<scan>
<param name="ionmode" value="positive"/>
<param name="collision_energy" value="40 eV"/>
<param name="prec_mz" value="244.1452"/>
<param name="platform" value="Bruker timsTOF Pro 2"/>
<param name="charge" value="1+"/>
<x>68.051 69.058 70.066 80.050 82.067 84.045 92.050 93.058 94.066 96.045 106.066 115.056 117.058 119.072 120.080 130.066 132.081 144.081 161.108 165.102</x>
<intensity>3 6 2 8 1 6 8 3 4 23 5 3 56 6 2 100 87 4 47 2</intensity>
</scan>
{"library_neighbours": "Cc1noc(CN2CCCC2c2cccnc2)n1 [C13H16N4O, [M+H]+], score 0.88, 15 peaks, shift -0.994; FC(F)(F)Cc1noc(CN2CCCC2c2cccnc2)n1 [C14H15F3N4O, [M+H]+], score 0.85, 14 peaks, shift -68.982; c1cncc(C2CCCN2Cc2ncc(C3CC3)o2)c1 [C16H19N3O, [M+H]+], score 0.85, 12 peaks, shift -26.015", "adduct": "[M+H]+", "formula": "C14H17N3O", "smiles": "Cc1cnc(CN2CCCC2c2cccnc2)o1"}
